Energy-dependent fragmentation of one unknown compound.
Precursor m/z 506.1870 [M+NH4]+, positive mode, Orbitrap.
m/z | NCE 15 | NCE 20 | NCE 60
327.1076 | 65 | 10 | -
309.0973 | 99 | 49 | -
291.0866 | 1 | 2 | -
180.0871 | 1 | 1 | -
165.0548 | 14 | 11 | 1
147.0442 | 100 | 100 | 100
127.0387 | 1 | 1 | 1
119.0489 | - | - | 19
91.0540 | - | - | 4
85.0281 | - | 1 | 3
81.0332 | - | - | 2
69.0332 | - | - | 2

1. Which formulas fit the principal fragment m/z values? 327.1076 C15H19O8+, 309.0973 C15H17O7+, 165.0548 C9H9O3+, 147.0442 C9H7O2+, 119.0489 C8H7O+
2. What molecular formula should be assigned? C21H28O13
3. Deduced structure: O=C(C=Cc1ccc(O)cc1)OCC1OC(OC2(CO)OC(CO)C(O)C2O)C(O)C(O)C1O
